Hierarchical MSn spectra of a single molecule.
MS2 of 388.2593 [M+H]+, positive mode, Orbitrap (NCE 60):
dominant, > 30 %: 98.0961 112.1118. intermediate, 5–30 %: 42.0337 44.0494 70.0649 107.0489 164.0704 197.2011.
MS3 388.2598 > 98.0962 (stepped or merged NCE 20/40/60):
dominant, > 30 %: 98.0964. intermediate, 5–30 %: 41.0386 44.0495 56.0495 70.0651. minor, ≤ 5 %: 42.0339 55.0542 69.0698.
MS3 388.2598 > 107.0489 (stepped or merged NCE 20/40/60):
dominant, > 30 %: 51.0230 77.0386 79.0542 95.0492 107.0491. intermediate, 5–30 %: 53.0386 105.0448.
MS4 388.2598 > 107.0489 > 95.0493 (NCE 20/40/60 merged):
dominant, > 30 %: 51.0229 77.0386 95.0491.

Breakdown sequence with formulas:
C22H34N3O3+ -(C16H22N2O3)-> C6H12N+
C22H34N3O3+ -(C15H27N3O2)-> C7H7O+ -(C)-> C6H7O+
Formula	C22H33N3O3
Smiles	CC1CCN(CC2CCCN(C(=O)CNC(=O)COc3ccccc3)C2)CC1
